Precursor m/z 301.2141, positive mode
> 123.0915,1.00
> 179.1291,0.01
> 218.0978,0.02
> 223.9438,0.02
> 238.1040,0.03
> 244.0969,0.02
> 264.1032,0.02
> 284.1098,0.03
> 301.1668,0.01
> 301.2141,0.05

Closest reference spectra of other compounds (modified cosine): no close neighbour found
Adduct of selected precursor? [M+H]+
Candidate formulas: C13H25FN6O (-1.9 ppm), C16H24N6 (+1.9 ppm), C15H29ClN4 (-4.2 ppm); 5 CHNOPSFCl formulas within 5 ppm
Molecular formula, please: C16H24N6
State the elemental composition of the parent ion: C16H25N6+
Peak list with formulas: 123.0915 C7H11N2+
Anyone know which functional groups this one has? tertiary amine; piperazine; pyrazole; pyrimidine
Proposed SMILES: Cc1nccc(N2CCN(Cc3c(C)nn(C)c3C)CC2)n1
Compound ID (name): 2-methyl-4-{4-[(1,3,5-trimethyl-1H-pyrazol-4-yl)methyl]piperazin-1-yl}pyrimidine
MS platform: Orbitrap ID-X
Which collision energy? 20% (normalized)
